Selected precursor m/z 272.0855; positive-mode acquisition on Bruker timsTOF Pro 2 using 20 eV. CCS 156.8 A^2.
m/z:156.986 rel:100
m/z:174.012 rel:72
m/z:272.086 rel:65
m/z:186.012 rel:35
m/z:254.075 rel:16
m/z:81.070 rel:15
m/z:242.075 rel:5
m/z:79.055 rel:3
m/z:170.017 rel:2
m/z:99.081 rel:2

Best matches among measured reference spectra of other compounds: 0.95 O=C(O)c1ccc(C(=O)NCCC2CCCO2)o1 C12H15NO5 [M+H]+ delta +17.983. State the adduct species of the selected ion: [M+H]+. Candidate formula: C13H15ClFNO2. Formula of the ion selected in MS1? C13H16ClFNO2+. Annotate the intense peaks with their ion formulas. 254.075 C13H14ClFNO+; 242.075 C12H14ClFNO+; 186.012 C8H6ClFNO+; 174.012 C7H6ClFNO+; 156.986 C7H3ClFO+; 81.070 C6H9+. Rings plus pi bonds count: 6. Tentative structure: C(CC1CCCO1)NC(=O)c1ccc(Cl)cc1F.
